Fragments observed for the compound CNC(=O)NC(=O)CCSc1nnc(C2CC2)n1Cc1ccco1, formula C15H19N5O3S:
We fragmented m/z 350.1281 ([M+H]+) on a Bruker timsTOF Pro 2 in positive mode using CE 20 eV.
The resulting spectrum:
81.0341 <0.391>, 129.0662 <0.025>, 222.0700 <0.193>, 276.0806 <0.157>, 319.0865 <1.000>, 350.1290 <0.023>
